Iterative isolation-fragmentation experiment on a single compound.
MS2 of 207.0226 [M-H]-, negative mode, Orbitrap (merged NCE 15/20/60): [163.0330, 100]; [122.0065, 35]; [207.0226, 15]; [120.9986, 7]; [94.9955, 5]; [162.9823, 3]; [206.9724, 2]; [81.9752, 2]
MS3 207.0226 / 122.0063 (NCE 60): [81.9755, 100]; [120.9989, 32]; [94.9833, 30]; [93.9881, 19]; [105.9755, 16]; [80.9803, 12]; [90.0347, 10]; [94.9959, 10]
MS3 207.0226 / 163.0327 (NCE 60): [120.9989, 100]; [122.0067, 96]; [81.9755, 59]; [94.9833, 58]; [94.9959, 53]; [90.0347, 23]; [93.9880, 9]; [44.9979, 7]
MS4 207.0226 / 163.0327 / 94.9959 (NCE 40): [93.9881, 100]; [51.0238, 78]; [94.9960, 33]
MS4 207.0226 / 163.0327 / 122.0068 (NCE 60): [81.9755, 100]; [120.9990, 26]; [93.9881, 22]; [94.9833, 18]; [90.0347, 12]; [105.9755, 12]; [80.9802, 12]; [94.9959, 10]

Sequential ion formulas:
C9H7N2O2S-, minus CO2 gives C8H7N2S-, minus C2H3N gives C6H4NS-
- So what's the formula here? C9H8N2O2S
- Write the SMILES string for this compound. Cc1nc(-c2c[nH]cc2C(=O)O)cs1
- Common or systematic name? 4-(2-methyl-1,3-thiazol-4-yl)-1H-pyrrole-3-carboxylic acid
